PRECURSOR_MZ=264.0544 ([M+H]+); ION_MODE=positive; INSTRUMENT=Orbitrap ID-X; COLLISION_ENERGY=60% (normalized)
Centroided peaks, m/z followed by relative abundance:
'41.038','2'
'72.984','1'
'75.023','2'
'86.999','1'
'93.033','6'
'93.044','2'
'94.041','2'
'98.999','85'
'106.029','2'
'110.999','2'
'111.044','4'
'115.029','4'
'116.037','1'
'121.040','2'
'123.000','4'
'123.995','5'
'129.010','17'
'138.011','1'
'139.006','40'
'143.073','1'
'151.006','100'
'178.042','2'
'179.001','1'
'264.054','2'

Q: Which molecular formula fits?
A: C12H10ClN3O2
Q: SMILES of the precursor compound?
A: O=C(O)c1nc(C2CC2)n(-c2ccccc2Cl)n1
Q: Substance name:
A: 1-(2-chlorophenyl)-5-cyclopropyl-1H-1,2,4-triazole-3-carboxylic acid
